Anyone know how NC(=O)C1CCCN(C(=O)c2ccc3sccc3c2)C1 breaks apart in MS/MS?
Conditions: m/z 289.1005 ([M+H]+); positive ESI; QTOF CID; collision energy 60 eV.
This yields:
>30% at m/z 133.0111 [C8H5S+].
5-30% at m/z 89.0390 161.0061 [C9H5OS+].
<5% at m/z 161.0175.
